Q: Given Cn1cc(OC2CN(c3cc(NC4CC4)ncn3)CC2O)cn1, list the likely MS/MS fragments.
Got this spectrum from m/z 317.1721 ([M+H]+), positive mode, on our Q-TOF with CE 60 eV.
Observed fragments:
# LARGE (over 30%)
203.1296; 159.0921
# MEDIUM (5 to 30%)
119.0609; 92.0498; 163.0980; 201.1132; 161.0823; 160.0891; 85.0761; 187.0988; 107.0604; 80.0496
